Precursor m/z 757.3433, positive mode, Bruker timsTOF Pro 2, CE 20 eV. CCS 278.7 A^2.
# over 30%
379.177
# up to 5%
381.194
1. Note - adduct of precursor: [2M+H]+
2. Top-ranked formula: C21H22N4O3
3. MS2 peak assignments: 379.177 C21H23N4O3+
